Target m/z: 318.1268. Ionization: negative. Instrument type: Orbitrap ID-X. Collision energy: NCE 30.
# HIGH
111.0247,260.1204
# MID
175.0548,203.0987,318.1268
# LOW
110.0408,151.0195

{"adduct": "[M-H]-", "neutral_mass": "319.1332", "precursor_ion": "C16H17FN3O3-", "fragments": "260.1204 C14H15FN3O-; 111.0247 C6H4FO-", "formula": "C16H18FN3O3", "rdbe": "9", "groups": "amide, benzene ring, pyrazole, aryl fluoride", "smiles": "O=C(COc1ccc(F)cc1)Nc1cnn(C2CCOCC2)c1"}
